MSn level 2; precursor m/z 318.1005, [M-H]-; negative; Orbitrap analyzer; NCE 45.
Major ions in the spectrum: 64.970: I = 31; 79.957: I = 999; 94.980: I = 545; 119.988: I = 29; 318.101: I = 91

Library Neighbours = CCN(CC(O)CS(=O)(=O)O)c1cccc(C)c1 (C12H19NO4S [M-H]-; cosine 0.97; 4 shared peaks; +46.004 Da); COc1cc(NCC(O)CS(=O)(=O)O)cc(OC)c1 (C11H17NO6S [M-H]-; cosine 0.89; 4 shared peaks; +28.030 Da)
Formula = C13H21NO6S
Precursor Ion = C13H20NO6S-
Fragments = 94.980 CH3O3S-; 79.957 O3S-; 64.970 HO2S-
Diagnostic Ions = 79.957 = SO3 radical anion
Rdbe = 4
Class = Benzene and substituted derivatives / Methoxybenzenes
Name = DAOS
Smiles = CCN(CC(O)CS(=O)(=O)O)c1cc(OC)cc(OC)c1
